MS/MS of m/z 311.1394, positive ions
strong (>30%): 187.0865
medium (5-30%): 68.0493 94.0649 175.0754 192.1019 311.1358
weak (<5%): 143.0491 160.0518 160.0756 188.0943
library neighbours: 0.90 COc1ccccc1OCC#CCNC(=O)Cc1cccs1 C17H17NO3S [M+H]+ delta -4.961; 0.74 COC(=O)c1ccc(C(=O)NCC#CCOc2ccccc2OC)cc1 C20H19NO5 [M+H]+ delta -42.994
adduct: [M+H]+
formula: C18H18N2O3
precursor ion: C18H19N2O3+
fragments: 192.1019 C11H14NO2+, 187.0865 C11H11N2O+, 175.0754 C11H11O2+, 94.0649 C6H8N+, 68.0493 C4H6N+
smiles: O(CC#CCNC(=O)Nc1ccccc1)c1ccccc1OC
instrument: Orbitrap ID-X
collision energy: NCE 15
